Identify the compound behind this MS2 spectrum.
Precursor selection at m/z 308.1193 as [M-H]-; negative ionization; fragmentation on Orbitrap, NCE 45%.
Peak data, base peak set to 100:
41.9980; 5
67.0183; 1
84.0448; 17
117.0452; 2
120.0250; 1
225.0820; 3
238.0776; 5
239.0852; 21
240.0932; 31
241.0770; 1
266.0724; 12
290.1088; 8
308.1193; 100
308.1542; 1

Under [M-H]-, neutral M equals 308.1193 + 1.0073 = 309.1266 Da.
Formula: C18H16FN3O, -3.8 ppm, RDBE 12 (one of 17 candidates at 5 ppm).
Diagnostic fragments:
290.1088 C18H13FN3-, loss of water (H2O)
240.0932 C14H11FN3-, loss of C4H4O
239.0852 C14H10FN3-, loss of C4H5O
238.0776 C14H9FN3-, loss of C4H6O
84.0448 C4H6NO-, loss of C14H9FN2
Possible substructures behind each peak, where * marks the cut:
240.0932 *Nc1c(-c2ccc(F)cc2)nc2cc(C)ccn12
239.0852 *Nc1c(-c2ccc(F)cc2)nc2cc(C)ccn12
238.0776 *Nc1c(-c2ccc(F)cc2)nc2cc(C)ccn12
84.0448 *NC(=O)C1CC1
Chemical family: Azoles / Imidazoles
The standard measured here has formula C18H16FN3O and structure Cc1ccn2c(NC(=O)C3CC3)c(-c3ccc(F)cc3)nc2c1.
